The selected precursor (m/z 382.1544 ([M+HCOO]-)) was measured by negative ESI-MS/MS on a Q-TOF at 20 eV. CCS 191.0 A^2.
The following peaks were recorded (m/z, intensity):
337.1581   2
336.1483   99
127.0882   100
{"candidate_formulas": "C10H23F4N5OS (+0.8 ppm), C17H24ClN3O2 (+1.5 ppm), C15H28FNO2S2 (+4.9 ppm); 38 CHNOPSFCl formulas within 10 ppm", "formula": "C17H24ClN3O2", "fragments": "336.1483 C17H23ClN3O2-; 127.0882 C6H11N2O-", "smiles": "CNC(=O)C1CCCN1C(=O)NCC(C)(C)c1cccc(Cl)c1"}
